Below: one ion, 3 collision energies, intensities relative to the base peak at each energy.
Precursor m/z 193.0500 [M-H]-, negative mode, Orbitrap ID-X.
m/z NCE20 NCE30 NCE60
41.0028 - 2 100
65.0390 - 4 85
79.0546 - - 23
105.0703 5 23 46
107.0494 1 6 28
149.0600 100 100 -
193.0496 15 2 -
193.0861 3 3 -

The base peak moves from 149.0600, C9H9O2-, at the lowest energy to 41.0028, C2HO-, at the highest.
{"fragments": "149.0600 C9H9O2-; 105.0703 C8H9-; 65.0390 C5H5-; 41.0028 C2HO-", "formula": "C10H10O4", "smiles": "c1(O)ccc2c(c1)OCC2CC(=O)O"}
